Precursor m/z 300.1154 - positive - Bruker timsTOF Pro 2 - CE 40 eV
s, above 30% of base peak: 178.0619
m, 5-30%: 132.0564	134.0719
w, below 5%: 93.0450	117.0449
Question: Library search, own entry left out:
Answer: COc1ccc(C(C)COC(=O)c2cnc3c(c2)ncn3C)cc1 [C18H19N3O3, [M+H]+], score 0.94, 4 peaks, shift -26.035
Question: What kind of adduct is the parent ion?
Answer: [M+H]+
Question: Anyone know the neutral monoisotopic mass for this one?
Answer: 299.1070
Question: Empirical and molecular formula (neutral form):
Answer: C16H14FN3O2
Question: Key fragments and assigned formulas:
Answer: 178.0619 C8H8N3O2+
Question: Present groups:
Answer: ester; benzene ring; pyridine; imidazole; aryl fluoride
Question: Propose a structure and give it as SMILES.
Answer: O=C(OC(C)c1ccccc1F)c1cnc2c(c1)ncn2C
